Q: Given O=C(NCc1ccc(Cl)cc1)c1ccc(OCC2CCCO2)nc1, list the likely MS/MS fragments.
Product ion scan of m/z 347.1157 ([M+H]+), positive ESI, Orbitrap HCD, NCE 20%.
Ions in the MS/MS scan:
#1 85.064|100.0 C5H9O+
#2 263.058|67.8 C13H12ClN2O2+
#3 347.115|39.1 C18H20ClN2O3+
#4 67.054|12.9 C5H7+
#5 43.018|10.4 C2H3O+
#6 57.070|6.1 C4H9+
#7 125.015|5.1 C7H6Cl+
#8 229.055|2.1
